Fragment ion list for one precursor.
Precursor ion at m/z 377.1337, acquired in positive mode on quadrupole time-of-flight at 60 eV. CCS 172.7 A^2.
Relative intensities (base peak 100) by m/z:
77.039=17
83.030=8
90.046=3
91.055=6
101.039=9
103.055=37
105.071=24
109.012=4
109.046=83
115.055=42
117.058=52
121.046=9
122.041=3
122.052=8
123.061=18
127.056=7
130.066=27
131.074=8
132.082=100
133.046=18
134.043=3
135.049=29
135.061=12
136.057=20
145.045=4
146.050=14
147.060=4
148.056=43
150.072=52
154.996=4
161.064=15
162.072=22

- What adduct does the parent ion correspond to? [M+H]+
- Composition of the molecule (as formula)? C19H21FN2O3S
- In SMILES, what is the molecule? O=S(=O)(N1CCc2ccccc2C1)N1CCOC(c2ccc(F)cc2)C1
